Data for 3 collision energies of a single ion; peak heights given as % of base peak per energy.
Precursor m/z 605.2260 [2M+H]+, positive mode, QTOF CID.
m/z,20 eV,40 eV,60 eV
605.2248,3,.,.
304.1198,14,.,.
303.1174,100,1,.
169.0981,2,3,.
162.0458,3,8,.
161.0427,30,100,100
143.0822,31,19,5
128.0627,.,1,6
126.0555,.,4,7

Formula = C16H18N2O2S
Smiles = CC(NC(=O)C1CCNC(=O)C1)c1cc2ccccc2s1
